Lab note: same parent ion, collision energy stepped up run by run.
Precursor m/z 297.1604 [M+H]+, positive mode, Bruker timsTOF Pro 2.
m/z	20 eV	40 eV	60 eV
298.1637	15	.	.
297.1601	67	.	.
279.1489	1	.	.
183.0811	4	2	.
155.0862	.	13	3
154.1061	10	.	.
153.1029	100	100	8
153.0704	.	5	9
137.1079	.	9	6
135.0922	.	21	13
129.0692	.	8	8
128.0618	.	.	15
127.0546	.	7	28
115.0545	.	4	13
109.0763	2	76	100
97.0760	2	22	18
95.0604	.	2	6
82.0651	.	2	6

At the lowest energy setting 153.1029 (C8H13N2O+) is the base peak; at the highest, 109.0763 (C6H9N2+) is.
{"fragments": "155.0862 C12H11+, 153.1029 C8H13N2O+, 135.0922 C8H11N2+, 128.0618 C10H8+, 127.0546 C10H7+, 115.0545 C9H7+, 109.0763 C6H9N2+, 97.0760 C5H9N2+", "formula": "C18H20N2O2", "smiles": "Cc1cc(C)n(CC(O)COc2ccc3ccccc3c2)n1"}
